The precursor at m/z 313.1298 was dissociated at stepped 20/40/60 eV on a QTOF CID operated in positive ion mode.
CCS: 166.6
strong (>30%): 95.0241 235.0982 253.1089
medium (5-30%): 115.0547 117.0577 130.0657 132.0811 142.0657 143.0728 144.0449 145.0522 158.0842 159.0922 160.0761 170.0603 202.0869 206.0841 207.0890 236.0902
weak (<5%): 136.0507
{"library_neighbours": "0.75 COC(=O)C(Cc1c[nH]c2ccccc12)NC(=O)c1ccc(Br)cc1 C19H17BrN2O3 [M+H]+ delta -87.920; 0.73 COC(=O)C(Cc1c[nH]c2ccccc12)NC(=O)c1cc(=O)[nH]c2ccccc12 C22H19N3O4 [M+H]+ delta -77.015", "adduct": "[M+H]+", "candidate_formulas": "C16H16N4O3 (+0.9 ppm), C9H22ClN6O2P (-1.6 ppm), C13H20ClF3N2O (+2.9 ppm); 41 CHNOPSFCl formulas within 10 ppm", "formula": "C16H16N4O3", "fragments": "253.1089 C14H13N4O+, 235.0982 C14H11N4+, 202.0869 C12H12NO2+, 170.0603 C11H8NO+, 160.0761 C10H10NO+, 159.0922 C10H11N2+, 130.0657 C9H8N+, 95.0241 C4H3N2O+", "rdbe": "11", "smiles": "COC(=O)C(Cc1c[nH]c2ccccc12)NC(=O)c1cc[nH]n1"}
